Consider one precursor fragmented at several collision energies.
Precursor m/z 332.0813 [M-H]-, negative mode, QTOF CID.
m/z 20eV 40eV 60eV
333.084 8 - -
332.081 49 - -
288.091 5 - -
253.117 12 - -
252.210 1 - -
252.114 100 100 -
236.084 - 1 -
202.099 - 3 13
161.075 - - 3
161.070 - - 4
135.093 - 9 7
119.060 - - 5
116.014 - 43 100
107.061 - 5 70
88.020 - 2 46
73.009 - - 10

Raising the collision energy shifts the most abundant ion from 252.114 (C15H14N3O-) to 116.014 (C7H2NO-).
Peak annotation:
252.114 C15H14N3O-, 116.014 C7H2NO-, 88.020 C6H2N-, 73.009 C6H-
Candidate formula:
C16H16ClN3O3
In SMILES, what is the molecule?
N(C(=O)c1cnc(C)nc1C(C)C)c1ccc(Cl)c(C(=O)O)c1
